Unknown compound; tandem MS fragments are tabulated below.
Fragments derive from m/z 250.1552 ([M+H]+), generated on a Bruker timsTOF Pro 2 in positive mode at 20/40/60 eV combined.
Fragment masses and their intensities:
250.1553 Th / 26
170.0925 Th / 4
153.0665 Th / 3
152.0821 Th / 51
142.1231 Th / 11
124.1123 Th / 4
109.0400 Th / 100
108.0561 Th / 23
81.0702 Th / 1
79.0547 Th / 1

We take [M+H]+, so the intact neutral weighs 250.1552 - 1.0073 = 249.1479 Da.
The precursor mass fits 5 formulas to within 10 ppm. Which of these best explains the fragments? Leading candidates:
C13H19N3O2 +0.8 ppm, 100%
C10H20FN3O3 -3.8 ppm, 8%
C8H20ClN7 +4.2 ppm, 81%
C11H24NO3P -5.8 ppm, 8%
Going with C13H19N3O2 here - most fragments fit it, +0.8 ppm off, RDBE 6.
With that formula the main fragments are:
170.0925 C7H12N3O2+, loss of C6H8
152.0821 C7H10N3O+, loss of C6H10O
142.1231 C8H16NO+, loss of C5H4N2O
124.1123 C8H14N+, loss of C5H6N2O2
109.0400 C5H5N2O+, loss of C8H15NO
108.0561 C5H6N3+, loss of C8H14O2
Explained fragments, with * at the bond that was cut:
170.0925 *OCCN(*)C(=O)c1cc(C)n[nH]1
152.0821 *CCN(*)C(=O)c1cc(C)n[nH]1
142.1231 *N1CCOC2CCCCC21
109.0400 *C(=O)c1cc(C)n[nH]1
The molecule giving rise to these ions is C(=O)(c1cc(C)n[nH]1)N1CCOC2CCCCC21 (C13H19N3O2).
